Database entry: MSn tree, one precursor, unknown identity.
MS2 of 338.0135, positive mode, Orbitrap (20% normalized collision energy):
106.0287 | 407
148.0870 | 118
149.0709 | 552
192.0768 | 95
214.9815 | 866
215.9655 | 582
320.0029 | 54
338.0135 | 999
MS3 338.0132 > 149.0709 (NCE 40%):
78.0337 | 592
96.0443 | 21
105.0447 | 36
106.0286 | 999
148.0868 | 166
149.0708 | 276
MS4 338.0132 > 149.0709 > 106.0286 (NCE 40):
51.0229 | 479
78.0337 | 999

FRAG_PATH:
C13H13BrN3O3+ -(C5H4BrNO2)-> C8H9N2O+ -(C2H5N)-> C6H4NO+
Selected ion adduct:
[M+H]+
Anyone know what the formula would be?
C13H12BrN3O3
Translate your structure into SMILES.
O=C(NCCNC(=O)c1ccc(Br)o1)c1cccnc1
